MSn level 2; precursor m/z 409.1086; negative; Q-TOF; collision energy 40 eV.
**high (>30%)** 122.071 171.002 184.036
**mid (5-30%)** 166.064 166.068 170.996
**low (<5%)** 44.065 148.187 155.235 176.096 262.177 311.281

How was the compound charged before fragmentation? [M+HCOO]-. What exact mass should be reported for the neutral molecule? 364.1102. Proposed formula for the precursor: C18H19ClFN4O4-. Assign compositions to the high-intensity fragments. 171.002 C8H5ClFO-; 166.068 C9H9FNO-; 122.071 C6H8N3-. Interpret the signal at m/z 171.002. C8H5ClFO-. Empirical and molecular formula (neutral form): C17H18ClFN4O2. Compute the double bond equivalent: 10. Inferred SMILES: n1nn(CC(=O)N2CCOC(c3ccc(F)c(Cl)c3)C2)cc1C1CC1.
